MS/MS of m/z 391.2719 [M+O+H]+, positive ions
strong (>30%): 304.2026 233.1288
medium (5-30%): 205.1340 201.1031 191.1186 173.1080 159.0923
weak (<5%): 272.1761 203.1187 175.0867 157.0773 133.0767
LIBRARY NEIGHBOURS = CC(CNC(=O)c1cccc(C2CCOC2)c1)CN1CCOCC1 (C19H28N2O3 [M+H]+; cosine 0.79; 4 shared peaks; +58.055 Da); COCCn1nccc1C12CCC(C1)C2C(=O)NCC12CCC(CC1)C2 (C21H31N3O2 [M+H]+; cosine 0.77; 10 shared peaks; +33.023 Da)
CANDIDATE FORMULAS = C21H34N4O2 (+4.1 ppm), C16H34F4N4O (+7.6 ppm), C20H38O6 (+7.7 ppm), C23H35FN2O (-9.7 ppm); 17 CHNOPSFCl formulas within 10 ppm
FORMULA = C21H34N4O2
PRECURSOR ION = C21H35N4O3+
RDBE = 7
SMILES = C1CCCN1C(C)(C)CNC(=O)C1C2CCC1(c1ccnn1CCOC)C2
INSTRUMENT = Bruker timsTOF Pro 2
COLLISION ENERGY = 40 eV
CCS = 186.1
